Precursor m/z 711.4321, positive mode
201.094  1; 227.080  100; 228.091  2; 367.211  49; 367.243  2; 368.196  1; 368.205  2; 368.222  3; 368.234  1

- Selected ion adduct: [2M+Na]+
- Best-fit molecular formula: C19H28N4O2
- What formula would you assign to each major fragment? 367.211 C19H28N4NaO2+; 227.080 C11H12N2NaO2+
- Groups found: amide, tertiary amine, urea, benzene ring, piperidine
- Proposed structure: O=C(Cc1ccccc1)NCCNC(=O)NC1CCN(C2CC2)CC1
- Chemical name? N-(2-{[(1-cyclopropylpiperidin-4-yl)carbamoyl]amino}ethyl)-2-phenylacetamide
- Instrument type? Bruker timsTOF Pro 2
- Collision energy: 60 eV
- CCS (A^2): 286.2
